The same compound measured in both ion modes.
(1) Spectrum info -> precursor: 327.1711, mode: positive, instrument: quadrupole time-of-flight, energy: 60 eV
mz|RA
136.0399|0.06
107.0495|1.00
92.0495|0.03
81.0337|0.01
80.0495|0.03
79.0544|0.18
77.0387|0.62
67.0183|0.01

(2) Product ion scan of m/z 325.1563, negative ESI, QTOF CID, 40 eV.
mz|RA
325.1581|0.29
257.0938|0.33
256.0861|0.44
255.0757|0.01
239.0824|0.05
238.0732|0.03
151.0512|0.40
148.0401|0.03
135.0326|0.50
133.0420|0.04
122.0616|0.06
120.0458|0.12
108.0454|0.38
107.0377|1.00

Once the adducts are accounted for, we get 326.1638 from 327.1711 as [M+H]+, 326.1636 from 325.1563 as [M-H]-.
{"formula": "C19H22N2O3", "fragments": "from the [M-H]- precursor, 256.0861 C14H12N2O3-, 151.0512 C7H7N2O2-, 135.0326 C7H5NO2-, 108.0454 C6H6NO-, 107.0377 C6H5NO-", "smiles": "c1(CNC(=O)c2c[nH]c(C)cc2=O)cccc(OC2CCCC2)c1"}
